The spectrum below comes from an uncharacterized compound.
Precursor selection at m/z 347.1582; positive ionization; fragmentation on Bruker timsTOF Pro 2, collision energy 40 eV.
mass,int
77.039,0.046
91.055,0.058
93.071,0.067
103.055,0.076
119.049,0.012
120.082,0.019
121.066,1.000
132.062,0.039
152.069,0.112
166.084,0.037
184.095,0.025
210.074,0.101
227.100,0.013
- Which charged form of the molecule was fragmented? [M+H]+
- What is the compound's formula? C16H21F3N2O3
- Proposed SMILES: COC1(C(F)(F)F)CCN(C(=O)NC2CCCc3occc32)CC1
- Assigned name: 4-methoxy-N-(4,5,6,7-tetrahydro-1-benzofuran-4-yl)-4-(trifluoromethyl)piperidine-1-carboxamide
